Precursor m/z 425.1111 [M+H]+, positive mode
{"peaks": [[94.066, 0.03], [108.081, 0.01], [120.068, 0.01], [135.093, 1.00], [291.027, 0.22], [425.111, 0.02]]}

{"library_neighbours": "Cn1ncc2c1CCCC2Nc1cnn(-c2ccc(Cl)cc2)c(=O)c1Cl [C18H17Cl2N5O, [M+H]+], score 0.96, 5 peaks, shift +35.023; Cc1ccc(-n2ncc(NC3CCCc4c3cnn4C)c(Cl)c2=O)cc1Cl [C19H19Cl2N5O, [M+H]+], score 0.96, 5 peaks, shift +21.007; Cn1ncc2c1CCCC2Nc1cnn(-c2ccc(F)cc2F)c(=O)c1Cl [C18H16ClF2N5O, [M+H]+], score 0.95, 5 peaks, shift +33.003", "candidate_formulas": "C18H16ClF3N6O (+2.8 ppm), C26H14F2N2O2 (+3.5 ppm), C13H21F4N2O7P (+3.7 ppm), C31H17Cl (+4.6 ppm), C20H17ClF4N4 (-9.3 ppm); 265 CHNOPSFCl formulas within 10 ppm", "formula": "C18H16ClF3N6O", "groups": "pyridine; pyrazole; trifluoromethyl; aryl chloride", "smiles": "Cn1ncc2c1CCCC2Nc1cnn(-c2ccc(C(F)(F)F)cn2)c(=O)c1Cl", "instrument": "Bruker timsTOF Pro 2", "collision_energy": "20/40/60 eV combined", "ccs": "198.2"}
